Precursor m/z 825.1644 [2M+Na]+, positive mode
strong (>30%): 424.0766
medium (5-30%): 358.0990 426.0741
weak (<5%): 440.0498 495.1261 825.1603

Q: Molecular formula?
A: C19H19N3O3S2
Q: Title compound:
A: 2-benzyl-N-(3-methanesulfonamidophenyl)-4-methyl-1,3-thiazole-5-carboxamide
Q: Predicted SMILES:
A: Cc1nc(Cc2ccccc2)sc1C(=O)Nc1cccc(NS(C)(=O)=O)c1
Q: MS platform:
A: Bruker timsTOF Pro 2
Q: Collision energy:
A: 20/40/60 eV combined
Q: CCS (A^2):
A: 272.0
